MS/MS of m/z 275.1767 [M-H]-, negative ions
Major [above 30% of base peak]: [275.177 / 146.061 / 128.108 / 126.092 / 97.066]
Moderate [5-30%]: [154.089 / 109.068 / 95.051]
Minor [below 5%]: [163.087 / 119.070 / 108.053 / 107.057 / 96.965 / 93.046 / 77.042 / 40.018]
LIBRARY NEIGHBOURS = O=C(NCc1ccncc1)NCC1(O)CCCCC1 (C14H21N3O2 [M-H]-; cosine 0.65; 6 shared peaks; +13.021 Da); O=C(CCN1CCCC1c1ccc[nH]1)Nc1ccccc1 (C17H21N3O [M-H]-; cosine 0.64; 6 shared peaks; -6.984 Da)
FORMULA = C16H24N2O2
FRAGMENTS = 146.061 C9H8NO-, 128.108 C7H14NO-, 126.092 C7H12NO-, 97.066 C6H9O-, 95.051 C6H7O-
GROUPS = alcohol, urea, benzene ring
SMILES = c1(C(C)NC(=O)NCC2CCCCC2O)ccccc1
INSTRUMENT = Bruker timsTOF Pro 2
COLLISION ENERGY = 20/40/60 eV combined
CCS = 170.5
